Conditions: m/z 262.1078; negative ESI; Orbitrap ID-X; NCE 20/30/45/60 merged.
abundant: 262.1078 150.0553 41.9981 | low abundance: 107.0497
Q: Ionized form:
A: [M-H]-
Q: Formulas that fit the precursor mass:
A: C12H19F2NOS (-1.8 ppm), C14H17NO4 (-2.6 ppm), C7H14FN7O3 (+3.3 ppm); 8 CHNOPSFCl formulas within 5 ppm
Q: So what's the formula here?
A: C14H17NO4
Q: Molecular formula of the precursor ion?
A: C14H16NO4-
Q: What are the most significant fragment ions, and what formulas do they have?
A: 150.0553 C8H8NO2-; 41.9981 CNO-
Q: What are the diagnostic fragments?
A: 41.9981 = cyanate
Q: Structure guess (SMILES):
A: O=C(NCC1(C(=O)O)CCC1)c1ccc(CO)cc1
